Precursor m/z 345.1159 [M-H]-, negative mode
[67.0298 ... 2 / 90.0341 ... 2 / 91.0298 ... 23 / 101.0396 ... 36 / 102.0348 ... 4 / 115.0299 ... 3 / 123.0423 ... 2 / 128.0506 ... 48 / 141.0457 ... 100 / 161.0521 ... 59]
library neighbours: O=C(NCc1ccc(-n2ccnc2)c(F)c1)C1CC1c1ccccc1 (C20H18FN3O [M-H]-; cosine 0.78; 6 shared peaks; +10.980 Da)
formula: C20H15FN4O
rdbe: 15
groups: amide, benzene ring, pyridine, imidazole, aryl fluoride
smiles: O=C(NCc1ccc(-n2ccnc2)c(F)c1)c1cncc2ccccc12
instrument: Bruker timsTOF Pro 2
collision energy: 60 eV
ccs: 187.6
